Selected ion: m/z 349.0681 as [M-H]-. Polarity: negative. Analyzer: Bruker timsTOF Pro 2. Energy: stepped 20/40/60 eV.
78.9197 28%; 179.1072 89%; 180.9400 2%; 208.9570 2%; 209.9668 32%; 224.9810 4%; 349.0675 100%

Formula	C15H19BrN4O
Smiles	o1c(CC2CCCCC2)nnc1NCc1cncc(Br)c1
